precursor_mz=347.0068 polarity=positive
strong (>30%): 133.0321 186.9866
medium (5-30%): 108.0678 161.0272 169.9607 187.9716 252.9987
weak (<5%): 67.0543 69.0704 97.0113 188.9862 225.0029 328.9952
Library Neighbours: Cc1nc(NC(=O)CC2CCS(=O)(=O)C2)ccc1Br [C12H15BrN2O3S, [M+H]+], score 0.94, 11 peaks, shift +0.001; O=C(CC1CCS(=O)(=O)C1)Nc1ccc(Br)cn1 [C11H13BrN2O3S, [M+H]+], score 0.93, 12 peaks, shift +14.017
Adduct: [M+H]+
Formula: C12H15BrN2O3S
Precursor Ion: C12H16BrN2O3S+
Fragments: 186.9866 C6H8BrN2+, 169.9607 C6H5BrN+, 133.0321 C5H9O2S+
Groups: amide; sulfone; pyridine; aryl bromide
Smiles: Cc1cc(NC(=O)CC2CCS(=O)(=O)C2)ncc1Br
Instrument: Bruker timsTOF Pro 2
Collision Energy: 40 eV
Ccs: 168.9
